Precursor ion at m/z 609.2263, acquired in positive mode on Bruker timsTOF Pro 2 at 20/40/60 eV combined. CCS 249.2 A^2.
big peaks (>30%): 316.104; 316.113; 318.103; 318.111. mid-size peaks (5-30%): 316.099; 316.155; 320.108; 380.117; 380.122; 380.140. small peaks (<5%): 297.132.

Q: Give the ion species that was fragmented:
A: [2M+Na]+
Q: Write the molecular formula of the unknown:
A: C16H20ClNO2
